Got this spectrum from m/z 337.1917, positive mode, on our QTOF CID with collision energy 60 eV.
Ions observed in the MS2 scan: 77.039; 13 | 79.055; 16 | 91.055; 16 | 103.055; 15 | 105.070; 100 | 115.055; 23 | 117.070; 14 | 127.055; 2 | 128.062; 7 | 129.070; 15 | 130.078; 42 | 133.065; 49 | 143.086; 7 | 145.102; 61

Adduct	[M+H]+
Candidate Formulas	C21H24N2O2 (+1.9 ppm), C10H24N8O5 (-7.6 ppm), C17H20N8 (+9.9 ppm); 31 CHNOPSFCl formulas within 10 ppm
Formula	C21H24N2O2
Precursor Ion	C21H25N2O2+
Fragments	145.102 C11H13+; 133.065 C9H9O+; 130.078 C10H10+; 115.055 C9H7+; 105.070 C8H9+; 103.055 C8H7+; 91.055 C7H7+; 79.055 C6H7+
Smiles	Cc1ccc2c(c1)C(NC(=O)NC1c3ccccc3CC1O)CCC2
